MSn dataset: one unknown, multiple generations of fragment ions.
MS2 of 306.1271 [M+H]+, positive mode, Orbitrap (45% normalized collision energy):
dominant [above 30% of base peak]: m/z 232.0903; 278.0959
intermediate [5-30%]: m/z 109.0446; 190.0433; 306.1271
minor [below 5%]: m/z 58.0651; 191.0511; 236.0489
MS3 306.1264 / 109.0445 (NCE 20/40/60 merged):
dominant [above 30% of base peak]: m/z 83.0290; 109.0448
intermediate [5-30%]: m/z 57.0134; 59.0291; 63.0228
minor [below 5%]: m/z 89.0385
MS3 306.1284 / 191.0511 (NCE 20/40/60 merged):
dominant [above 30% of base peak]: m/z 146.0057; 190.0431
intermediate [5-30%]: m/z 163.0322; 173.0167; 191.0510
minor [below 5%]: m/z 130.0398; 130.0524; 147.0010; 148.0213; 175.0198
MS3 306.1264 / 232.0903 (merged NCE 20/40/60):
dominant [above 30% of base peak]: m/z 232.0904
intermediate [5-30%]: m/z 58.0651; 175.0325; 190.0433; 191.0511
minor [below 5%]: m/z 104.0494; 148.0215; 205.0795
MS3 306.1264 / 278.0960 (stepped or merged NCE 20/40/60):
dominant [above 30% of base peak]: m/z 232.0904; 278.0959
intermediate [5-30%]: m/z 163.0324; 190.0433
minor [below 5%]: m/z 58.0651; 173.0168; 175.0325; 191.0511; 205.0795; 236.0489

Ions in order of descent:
C15H20N3O2S+, minus C6H11O2 gives C9H9N3S+
C15H20N3O2S+, minus C3H6O2 gives C12H14N3S+
C15H20N3O2S+, minus C2H4 gives C13H16N3O2S+
FORMULA: C15H19N3O2S
SMILES: CCCNc1ncnc2sc3c(c12)C(C(=O)OCC)CC3
